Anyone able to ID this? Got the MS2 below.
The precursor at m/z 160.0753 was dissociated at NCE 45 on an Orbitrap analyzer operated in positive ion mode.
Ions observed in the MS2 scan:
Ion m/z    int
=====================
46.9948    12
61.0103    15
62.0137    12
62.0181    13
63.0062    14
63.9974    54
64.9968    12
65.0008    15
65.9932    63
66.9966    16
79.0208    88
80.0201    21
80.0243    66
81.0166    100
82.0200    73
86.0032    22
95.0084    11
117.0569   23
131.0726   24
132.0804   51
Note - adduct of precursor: [M+H-H2O]+
Neutral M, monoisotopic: 177.0790
Formula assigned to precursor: C10H10NO+
Fragment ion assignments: 132.0804 C9H10N+; 131.0726 C9H9N+; 117.0569 C8H7N+
Which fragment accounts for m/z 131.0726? C9H9N+
What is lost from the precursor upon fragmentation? CO (carbon monoxide) to 132.0804
Neutral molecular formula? C10H11NO2
RDB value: 6
Annotated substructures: carboxylic acid, aniline nitrogen, benzene ring
Annotated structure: CN1CCc2cc(C(=O)O)ccc21
